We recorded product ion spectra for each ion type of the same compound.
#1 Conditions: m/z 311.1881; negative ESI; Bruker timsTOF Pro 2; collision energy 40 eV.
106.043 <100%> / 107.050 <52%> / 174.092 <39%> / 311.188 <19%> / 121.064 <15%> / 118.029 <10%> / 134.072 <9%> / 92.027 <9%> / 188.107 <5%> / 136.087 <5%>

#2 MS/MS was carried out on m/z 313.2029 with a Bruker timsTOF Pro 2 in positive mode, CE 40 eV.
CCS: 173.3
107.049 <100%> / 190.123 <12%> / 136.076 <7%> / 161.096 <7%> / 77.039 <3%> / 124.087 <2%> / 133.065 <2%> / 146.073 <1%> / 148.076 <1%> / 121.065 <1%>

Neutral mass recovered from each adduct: 312.1954 from 311.1881 as [M-H]-, 312.1956 from 313.2029 as [M+H]+.
{"formula": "C18H24N4O", "fragments": "from the [M-H]- precursor, 174.092 C11H12NO-; 121.064 C8H9O-; 118.029 C7H4NO-; 107.050 C7H7O-; 106.043 C5H4N3-", "smiles": "Cn1c(CN(Cc2cccc(O)c2)CC2CC2)nnc1C1CC1"}
